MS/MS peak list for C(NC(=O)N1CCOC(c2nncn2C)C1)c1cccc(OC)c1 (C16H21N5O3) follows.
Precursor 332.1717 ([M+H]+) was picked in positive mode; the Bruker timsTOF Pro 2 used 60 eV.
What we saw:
# 30-100%
121.066,98.072,96.056,91.055,86.060,84.056
# 5-30%
78.046,77.039
